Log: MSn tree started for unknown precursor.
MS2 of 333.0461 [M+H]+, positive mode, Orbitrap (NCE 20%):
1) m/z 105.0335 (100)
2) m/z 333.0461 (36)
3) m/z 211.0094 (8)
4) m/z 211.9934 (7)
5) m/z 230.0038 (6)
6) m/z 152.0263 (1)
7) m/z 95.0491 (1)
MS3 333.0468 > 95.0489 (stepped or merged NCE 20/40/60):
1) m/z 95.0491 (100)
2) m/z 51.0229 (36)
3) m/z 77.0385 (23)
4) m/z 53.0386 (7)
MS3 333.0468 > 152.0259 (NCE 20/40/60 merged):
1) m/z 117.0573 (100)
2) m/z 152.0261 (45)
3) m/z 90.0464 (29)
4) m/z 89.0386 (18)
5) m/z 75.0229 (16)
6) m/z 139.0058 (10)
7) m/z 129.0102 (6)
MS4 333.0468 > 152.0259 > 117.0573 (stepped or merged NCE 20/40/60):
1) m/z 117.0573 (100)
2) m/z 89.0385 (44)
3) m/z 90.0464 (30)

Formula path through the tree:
C16H14ClN2O2S+ -(C8H7NO2S)-> C8H7ClN+ -(Cl)-> C8H7N+
Formula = C16H13ClN2O2S
Smiles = O=C(c1ccccc1)N1CC(O)N(c2ccc(Cl)cc2)C1=S
